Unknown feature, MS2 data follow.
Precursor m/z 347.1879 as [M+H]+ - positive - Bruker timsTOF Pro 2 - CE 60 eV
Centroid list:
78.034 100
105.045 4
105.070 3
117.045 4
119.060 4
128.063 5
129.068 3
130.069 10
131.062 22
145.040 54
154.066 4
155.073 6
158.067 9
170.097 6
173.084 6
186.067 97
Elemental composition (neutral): C21H22N4O
Predicted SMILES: Cc1cc(C)c2c(c1)CCN(C(=O)c1cnn(-c3ccccn3)c1C)C2
